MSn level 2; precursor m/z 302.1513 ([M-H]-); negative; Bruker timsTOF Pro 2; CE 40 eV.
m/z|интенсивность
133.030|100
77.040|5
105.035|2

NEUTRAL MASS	303.1583
CANDIDATE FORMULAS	C16H21N3O3 (+0.9 ppm), C15H26ClNO3 (-5.1 ppm), C11H21F4N3O2 (+5.2 ppm), C16H24ClF2N (+6.7 ppm); 20 CHNOPSFCl formulas within 10 ppm
FORMULA	C16H21N3O3
SMILES	O=C(Cc1ccccc1O)N1CCC(N2CCNC2=O)CC1
